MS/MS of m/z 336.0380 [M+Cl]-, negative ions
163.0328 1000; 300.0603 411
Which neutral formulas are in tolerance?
C15H12FN3OS (+0.3 ppm), C7H16FN5O3S2 (+2.5 ppm), C10H12F5N3S (+4.6 ppm); 21 CHNOPSFCl formulas within 5 ppm
Suggest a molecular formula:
C15H12FN3OS
What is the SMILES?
Cc1ccc2nc(NC(=O)Nc3ccc(F)cc3)sc2c1
Instrument:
Orbitrap ID-X
CE:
NCE 20%
